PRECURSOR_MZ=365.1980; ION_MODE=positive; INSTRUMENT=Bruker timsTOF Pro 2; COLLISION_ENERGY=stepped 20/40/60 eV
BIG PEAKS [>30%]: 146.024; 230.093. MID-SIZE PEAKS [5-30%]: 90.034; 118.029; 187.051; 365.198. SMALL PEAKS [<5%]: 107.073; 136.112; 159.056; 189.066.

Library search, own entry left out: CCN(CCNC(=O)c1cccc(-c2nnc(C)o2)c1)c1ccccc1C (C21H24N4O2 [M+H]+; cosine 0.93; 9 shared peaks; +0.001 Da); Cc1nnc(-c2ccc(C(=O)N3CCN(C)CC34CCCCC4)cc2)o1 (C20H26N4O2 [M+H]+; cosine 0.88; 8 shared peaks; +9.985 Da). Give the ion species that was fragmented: [M+H]+. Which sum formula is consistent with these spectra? C21H24N4O2. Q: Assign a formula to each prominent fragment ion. 230.093 C12H12N3O2+; 187.051 C10H7N2O2+; 90.034 C6H4N+. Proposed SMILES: CCN(CCNC(=O)c1ccc(-c2nnc(C)o2)cc1)c1ccccc1C.
